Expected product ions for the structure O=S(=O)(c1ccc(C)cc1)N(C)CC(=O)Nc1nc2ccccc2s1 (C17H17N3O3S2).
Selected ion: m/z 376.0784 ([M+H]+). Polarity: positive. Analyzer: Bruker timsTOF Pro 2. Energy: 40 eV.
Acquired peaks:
91.0543	999	C7H7+
119.0605	34
151.0328	159	C7H7N2S+
155.0167	997	C7H7O2S+
157.0135	59
163.0330	160	C8H7N2S+
177.0118	30	C8H5N2OS+
198.0585	141	C9H12NO2S+
CCS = 187.1
